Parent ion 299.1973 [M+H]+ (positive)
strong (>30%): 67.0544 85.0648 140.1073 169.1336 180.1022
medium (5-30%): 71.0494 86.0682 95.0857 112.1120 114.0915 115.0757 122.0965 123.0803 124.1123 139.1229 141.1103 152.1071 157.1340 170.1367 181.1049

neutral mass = 298.1893
candidate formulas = C8H26N8O2S (+0.3 ppm), C15H26N2O4 (+2.6 ppm), C9H27N6O3P (+6.0 ppm), C14H29F2O2P (+9.1 ppm), C10H24F2N6O2 (-9.6 ppm); 16 CHNOPSFCl formulas within 10 ppm
formula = C15H26N2O4
precursor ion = C15H27N2O4+
groups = amide; piperidine
name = 2,6-dimethyl-1-{2-[(oxolan-2-yl)methoxy]acetyl}piperidine-3-carboxamide
smiles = CC1CCC(C(N)=O)C(C)N1C(=O)COCC1CCCO1
instrument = Bruker timsTOF Pro 2
collision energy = 40 eV
ccs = 172.2
